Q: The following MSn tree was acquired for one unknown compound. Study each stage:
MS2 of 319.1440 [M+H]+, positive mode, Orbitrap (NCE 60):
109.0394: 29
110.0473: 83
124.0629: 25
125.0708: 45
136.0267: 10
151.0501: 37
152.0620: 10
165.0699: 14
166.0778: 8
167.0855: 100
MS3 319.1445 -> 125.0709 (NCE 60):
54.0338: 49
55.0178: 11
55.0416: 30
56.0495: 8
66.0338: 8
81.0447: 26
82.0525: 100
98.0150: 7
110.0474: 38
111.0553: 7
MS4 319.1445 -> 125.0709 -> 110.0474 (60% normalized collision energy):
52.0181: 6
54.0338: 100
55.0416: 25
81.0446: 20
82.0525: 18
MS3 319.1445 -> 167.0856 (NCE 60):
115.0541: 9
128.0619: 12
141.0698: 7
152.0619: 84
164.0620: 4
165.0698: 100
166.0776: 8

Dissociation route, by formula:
C20H19N2O2+ -(C14H10O)-> C6H9N2O+ -(CH3)-> C5H6N2O+
C20H19N2O2+ -(C7H8N2O2)-> C13H11+
So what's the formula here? C20H18N2O2
Enter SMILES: COc1ccc(NC(=O)C(c2ccccc2)c2ccccc2)cn1
